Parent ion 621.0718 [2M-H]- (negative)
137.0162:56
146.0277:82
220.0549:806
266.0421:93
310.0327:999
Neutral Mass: 311.0398
Formula: C12H13N3O3S2
Precursor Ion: C24H25N6O6S4-
Groups: carboxylic acid, amide, thioether, imidazole, thiazole
Smiles: O=C(Cc1cn2ccsc2n1)NC1(C(=O)O)CCSC1
Instrument: Bruker timsTOF Pro 2
Collision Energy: stepped 20/40/60 eV
Ccs: 226.8
